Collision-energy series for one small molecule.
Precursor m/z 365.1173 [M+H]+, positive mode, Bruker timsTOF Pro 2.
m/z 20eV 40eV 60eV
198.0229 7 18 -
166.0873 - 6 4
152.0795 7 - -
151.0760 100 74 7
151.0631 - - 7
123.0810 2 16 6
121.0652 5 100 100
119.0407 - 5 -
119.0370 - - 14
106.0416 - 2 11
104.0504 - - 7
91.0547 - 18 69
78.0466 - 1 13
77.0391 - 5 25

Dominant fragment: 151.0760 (C9H11O2+) at low energy, 121.0652 (C8H9O+) at high energy.
{"fragments": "198.0229 C8H8NO3S+; 151.0760 C9H11O2+; 123.0810 C8H11O+; 121.0652 C8H9O+; 119.0370 C7H5NO+; 106.0416 C7H6O+; 91.0547 C7H7+; 78.0466 C6H6+", "formula": "C17H20N2O5S", "smiles": "COc1ccc(OC)c(CNC(=O)c2ccccc2NS(C)(=O)=O)c1", "name": "N-[(2,5-dimethoxyphenyl)methyl]-2-methanesulfonamidobenzamide"}
